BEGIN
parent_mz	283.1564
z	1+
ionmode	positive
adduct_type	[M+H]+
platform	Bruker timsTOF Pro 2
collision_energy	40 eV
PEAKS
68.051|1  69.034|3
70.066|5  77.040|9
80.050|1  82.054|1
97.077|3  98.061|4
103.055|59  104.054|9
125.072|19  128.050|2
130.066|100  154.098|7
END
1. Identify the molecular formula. C16H18N4O
2. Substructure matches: tertiary amine; nitrile; benzene ring; pyrrolidine
3. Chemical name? 3-{1-[3-(3-methyl-1,2,4-oxadiazol-5-yl)pyrrolidin-1-yl]ethyl}benzonitrile
4. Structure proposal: o1nc(C)nc1C1CCN(C(C)c2cccc(C#N)c2)C1
